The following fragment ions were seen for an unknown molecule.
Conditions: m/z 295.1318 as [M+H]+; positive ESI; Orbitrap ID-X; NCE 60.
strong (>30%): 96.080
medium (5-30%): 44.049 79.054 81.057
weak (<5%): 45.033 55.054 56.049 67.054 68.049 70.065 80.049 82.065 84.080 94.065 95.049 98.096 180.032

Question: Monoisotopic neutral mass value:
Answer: 294.1247
Question: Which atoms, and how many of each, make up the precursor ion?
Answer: C14H20ClN4O+
Question: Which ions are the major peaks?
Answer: 96.080 C6H10N+, 81.057 C5H7N+, 79.054 C6H7+, 45.033 C2H5O+, 44.049 C2H6N+
Question: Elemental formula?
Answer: C14H19ClN4O
Question: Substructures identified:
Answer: methoxy, secondary amine, nitrile, pyridine, pyrrolidine, aryl chloride
Question: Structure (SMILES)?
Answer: COCC1(CNc2nc(C)c(C#N)cc2Cl)CCCN1
